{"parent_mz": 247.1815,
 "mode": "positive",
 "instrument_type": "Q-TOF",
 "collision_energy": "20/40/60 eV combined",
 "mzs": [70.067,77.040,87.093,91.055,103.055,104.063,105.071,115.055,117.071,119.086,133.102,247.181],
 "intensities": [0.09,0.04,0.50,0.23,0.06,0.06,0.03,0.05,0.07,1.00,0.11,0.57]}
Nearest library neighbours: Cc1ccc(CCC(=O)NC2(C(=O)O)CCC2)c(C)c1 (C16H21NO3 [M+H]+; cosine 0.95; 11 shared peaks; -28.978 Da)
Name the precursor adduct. [M+H]+
Neutral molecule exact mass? 246.1732
Which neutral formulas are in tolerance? C12H23FN2O2 (-0.5 ppm), C13H27O2P (-2.6 ppm), C14H27ClO (-3.3 ppm), C15H22N2O (+4.1 ppm); 5 CHNOPSFCl formulas within 10 ppm
Write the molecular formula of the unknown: C15H22N2O
Neutral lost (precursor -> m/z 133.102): C5H10N2O
Please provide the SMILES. NC1CCN(C(=O)CCc2ccc(C)cc2C)C1
